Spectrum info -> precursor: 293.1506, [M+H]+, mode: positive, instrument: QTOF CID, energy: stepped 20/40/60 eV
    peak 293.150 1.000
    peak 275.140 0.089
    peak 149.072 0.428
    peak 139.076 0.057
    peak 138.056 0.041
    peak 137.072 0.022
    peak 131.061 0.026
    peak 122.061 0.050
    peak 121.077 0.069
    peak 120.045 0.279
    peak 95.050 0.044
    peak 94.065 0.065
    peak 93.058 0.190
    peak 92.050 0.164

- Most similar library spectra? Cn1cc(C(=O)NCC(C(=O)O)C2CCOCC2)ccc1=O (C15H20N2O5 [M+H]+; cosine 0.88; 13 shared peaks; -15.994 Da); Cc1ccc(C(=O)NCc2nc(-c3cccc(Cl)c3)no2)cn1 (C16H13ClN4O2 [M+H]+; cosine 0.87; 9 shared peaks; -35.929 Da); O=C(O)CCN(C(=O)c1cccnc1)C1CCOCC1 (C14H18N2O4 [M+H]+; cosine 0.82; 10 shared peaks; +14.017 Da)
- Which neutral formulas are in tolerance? C15H20N2O4 (+3.5 ppm), C16H21FN2S (+8.1 ppm), C12H21F5O2 (-9.7 ppm); 24 CHNOPSFCl formulas within 10 ppm
- Formula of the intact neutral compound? C15H20N2O4
- What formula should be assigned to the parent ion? C15H21N2O4+
- Determine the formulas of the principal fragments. 275.140 C15H19N2O3+, 149.072 C8H9N2O+, 139.076 C8H11O2+, 121.077 C7H9N2+, 120.045 C7H6NO+, 94.065 C6H8N+, 93.058 C6H7N+, 92.050 C6H6N+
- Which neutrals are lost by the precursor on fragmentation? H2O (water) to 275.140
- Structure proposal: Cc1ccc(C(=O)NCC(C(=O)O)C2CCOCC2)cn1
